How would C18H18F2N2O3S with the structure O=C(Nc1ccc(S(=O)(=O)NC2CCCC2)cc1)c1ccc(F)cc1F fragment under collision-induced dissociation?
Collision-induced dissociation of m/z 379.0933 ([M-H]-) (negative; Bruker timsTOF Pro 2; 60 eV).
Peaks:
strong (>30%): 93.014 113.021
medium (5-30%): 73.008 133.041 212.051
weak (<5%): 118.029 134.024 148.045 197.002 199.088 201.103 211.044 231.051 265.066
